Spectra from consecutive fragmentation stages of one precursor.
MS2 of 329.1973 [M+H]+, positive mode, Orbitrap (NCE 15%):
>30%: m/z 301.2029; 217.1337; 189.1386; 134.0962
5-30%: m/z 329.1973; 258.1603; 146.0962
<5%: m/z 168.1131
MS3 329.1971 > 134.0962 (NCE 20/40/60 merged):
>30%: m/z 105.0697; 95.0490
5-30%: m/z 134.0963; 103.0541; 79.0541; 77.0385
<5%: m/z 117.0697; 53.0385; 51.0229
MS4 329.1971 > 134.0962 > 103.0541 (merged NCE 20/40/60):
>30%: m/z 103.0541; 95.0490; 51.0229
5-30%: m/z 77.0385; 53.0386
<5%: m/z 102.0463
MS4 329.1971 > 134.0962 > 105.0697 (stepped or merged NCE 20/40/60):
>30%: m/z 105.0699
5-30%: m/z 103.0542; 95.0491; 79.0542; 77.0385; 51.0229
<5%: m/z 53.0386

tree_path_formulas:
C18H25N4O2+ -(C9H13N3O2)-> C9H12N+ -(CH5N)-> C8H7+
C18H25N4O2+ -(C9H13N3O2)-> C9H12N+ -(CH3N)-> C8H9+
Formula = C18H24N4O2
Smiles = CC(C)c1noc(CN2CCCNC(=O)C2Cc2ccccc2)n1
